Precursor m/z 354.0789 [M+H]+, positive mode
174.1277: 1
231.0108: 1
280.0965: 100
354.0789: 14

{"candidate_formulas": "C19H15NO4S (-1.6 ppm), C14H15F4NO3S (+2.1 ppm), C12H15N7O2S2 (-3.5 ppm); 58 CHNOPSFCl formulas within 5 ppm", "formula": "C19H15NO4S", "precursor_ion": "C19H16NO4S+", "fragments": "280.0965 C17H14NO3+", "name": "4-(4-methoxyphenyl)-4,11a-dihydro-6H-chromeno[3,2-f][1,4]thiazepine-3,6(2H)-dione", "smiles": "COc1ccc(N2C=C3C(=O)c4ccccc4OC3SCC2=O)cc1", "instrument": "Orbitrap ID-X", "collision_energy": "NCE 15"}
